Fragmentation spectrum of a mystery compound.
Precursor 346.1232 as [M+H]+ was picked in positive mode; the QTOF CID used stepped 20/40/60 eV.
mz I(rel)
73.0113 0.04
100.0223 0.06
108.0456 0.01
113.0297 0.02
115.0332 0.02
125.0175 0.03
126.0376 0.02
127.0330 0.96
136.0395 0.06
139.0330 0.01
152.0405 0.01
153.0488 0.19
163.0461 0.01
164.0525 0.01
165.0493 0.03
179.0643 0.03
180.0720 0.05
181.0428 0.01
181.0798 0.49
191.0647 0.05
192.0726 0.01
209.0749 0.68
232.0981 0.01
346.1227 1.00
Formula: C17H19N3O3S
Smiles: Cc1cnc(N2CCC(C(=O)Nc3ccc4c(c3)OCO4)CC2)s1
Name: N-(1,3-dioxaindan-5-yl)-1-(5-methyl-1,3-thiazol-2-yl)piperidine-4-carboxamide
